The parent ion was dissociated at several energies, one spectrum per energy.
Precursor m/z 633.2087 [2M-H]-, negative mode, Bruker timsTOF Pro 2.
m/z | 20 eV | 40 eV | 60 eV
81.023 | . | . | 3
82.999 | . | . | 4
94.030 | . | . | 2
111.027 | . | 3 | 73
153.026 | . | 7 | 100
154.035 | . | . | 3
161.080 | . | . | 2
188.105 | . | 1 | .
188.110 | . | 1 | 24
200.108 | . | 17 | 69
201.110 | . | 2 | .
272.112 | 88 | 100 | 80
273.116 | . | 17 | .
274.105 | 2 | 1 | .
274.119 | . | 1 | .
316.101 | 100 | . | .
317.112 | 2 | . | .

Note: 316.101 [C17H18NO3S-] is the top peak at low CE, replaced by 153.026 [C7H7NOS-] once the energy is high.
fragments: 316.101 C17H18NO3S-; 272.112 C16H18NOS-; 200.108 C13H14NO-; 188.110 C12H14NO-; 153.026 C7H7NOS-; 111.027 C6H7S-
formula: C17H19NO3S
smiles: Cc1ccc(C(NC(=O)CCc2cccs2)C(=O)O)cc1C
